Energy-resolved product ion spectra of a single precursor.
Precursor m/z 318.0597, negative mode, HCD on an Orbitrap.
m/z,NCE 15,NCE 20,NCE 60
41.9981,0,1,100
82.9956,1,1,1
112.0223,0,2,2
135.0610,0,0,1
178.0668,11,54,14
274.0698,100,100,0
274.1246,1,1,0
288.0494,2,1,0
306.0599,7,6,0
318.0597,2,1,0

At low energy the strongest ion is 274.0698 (C15H13FNOS-), but at high energy 41.9981 (CNO-) outgrows it.
ADDUCT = [M-H]-
FRAGMENTS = 274.0698 C15H13FNOS-, 178.0668 C10H9FNO-, 41.9981 CNO-
FORMULA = C16H14FNO3S
SMILES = O=C(O)c1ccc(CNC(=O)C2CC2c2ccc(F)cc2)s1
